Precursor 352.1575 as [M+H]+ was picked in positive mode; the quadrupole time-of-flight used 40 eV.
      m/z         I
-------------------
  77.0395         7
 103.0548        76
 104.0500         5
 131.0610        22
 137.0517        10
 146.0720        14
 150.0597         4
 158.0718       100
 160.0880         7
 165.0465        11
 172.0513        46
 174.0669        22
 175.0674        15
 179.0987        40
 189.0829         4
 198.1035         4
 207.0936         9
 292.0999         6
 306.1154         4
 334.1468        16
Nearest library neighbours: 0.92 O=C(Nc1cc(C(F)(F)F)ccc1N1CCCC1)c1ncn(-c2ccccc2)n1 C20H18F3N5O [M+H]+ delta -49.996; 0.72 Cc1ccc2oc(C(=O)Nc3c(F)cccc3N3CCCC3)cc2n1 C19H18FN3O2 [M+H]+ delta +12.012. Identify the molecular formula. C19H18FN5O. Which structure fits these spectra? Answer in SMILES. O=C(Nc1c(F)cccc1N1CCCC1)c1ncn(-c2ccccc2)n1. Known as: N-[2-fluoro-6-(pyrrolidin-1-yl)phenyl]-1-phenyl-1H-1,2,4-triazole-3-carboxamide.
